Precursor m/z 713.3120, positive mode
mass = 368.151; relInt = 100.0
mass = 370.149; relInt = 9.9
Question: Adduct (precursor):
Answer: [2M+Na]+
Question: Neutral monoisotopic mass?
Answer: 345.1610
Question: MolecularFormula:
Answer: C16H27NO5S
Question: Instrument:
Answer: Bruker timsTOF Pro 2
Question: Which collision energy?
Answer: 40 eV
Question: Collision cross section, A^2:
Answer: 268.2
